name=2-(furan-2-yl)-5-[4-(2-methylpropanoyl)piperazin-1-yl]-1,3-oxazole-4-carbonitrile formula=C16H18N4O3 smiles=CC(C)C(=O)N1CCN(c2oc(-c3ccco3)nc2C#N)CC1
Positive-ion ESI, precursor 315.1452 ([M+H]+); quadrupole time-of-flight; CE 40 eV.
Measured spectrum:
peak_mz	83.060	85.077	95.013	113.071	131.025	140.107	146.073	159.020	161.035	163.087	174.067	188.081	202.062	216.077	217.109	245.103
int	25	36	100	34	68	57	30	39	28	28	85	64	72	29	33	80
